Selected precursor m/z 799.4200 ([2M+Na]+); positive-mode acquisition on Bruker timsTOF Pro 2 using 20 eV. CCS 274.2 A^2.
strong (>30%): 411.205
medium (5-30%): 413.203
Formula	C17H32N4O4S
